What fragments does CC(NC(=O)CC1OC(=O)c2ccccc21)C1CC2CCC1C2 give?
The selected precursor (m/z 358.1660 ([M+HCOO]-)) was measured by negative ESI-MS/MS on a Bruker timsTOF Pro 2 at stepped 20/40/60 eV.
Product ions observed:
103.055 = 17 C8H7-; 147.045 = 21 C9H7O2-; 268.170 = 8 C18H22NO-; 312.160 = 100 C19H22NO3-
CCS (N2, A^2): 187.6
